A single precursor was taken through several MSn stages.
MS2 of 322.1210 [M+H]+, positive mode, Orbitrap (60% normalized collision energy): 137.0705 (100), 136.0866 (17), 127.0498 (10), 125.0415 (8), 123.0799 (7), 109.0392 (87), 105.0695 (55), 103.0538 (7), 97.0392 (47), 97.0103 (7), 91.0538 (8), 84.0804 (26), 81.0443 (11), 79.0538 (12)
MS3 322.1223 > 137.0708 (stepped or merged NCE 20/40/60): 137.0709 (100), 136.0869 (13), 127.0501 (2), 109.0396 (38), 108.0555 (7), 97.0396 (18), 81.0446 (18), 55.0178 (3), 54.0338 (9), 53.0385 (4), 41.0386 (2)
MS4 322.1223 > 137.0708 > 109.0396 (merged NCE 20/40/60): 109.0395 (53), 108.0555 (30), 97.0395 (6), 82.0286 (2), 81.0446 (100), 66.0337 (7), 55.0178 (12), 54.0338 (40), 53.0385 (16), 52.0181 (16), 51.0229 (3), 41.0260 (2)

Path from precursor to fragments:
C15H20N3O3S+ -(C8H11NO2S)-> C7H9N2O+ -(C2H4)-> C5H5N2O+
Molecular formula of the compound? C15H19N3O3S. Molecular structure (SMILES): c1cc(S(=O)(=O)NCCCn2ncccc2=O)c(C)cc1C.
